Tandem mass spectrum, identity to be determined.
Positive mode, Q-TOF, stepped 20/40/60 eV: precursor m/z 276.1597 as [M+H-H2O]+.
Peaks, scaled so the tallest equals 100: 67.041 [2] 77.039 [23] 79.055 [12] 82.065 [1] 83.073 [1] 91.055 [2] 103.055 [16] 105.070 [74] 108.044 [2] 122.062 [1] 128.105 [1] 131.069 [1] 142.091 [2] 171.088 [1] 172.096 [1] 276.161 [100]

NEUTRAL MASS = 293.1627
PRECURSOR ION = C16H22NO3+
FRAGMENTS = 105.070 C8H9+; 103.055 C8H7+; 79.055 C6H7+; 77.039 C6H5+
FORMULA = C16H23NO4
GROUPS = amide, alcohol, methoxy, benzene ring, pyrrolidine
SMILES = COC1CC(CO)N(C(=O)COCCc2ccccc2)C1
NAME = 1-[(2S,4S)-2-(hydroxymethyl)-4-methoxypyrrolidin-1-yl]-2-(2-phenylethoxy)ethan-1-one
